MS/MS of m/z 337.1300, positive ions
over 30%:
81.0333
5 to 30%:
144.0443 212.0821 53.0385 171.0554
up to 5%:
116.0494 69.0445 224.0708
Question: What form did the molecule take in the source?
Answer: [M+H]+
Question: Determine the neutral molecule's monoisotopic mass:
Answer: 336.1222
Question: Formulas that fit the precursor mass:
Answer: C18H16N4O3 (+1.4 ppm), C15H23ClF2N2S (-3.4 ppm), C16H21N2O4P (-3.5 ppm); 34 CHNOPSFCl formulas within 5 ppm
Question: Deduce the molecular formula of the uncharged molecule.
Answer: C18H16N4O3
Question: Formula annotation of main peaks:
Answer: 212.0821 C12H10N3O+; 171.0554 C10H7N2O+; 116.0494 C8H6N+; 81.0333 C5H5O+; 53.0385 C4H5+
Question: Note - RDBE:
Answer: 13
Question: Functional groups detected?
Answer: amide; benzene ring; indole; furan
Question: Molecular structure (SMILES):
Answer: Cc1nnc(-c2cc3ccccc3n2CC(=O)NCc2ccco2)o1
Question: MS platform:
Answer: Orbitrap ID-X
Question: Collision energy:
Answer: NCE 60
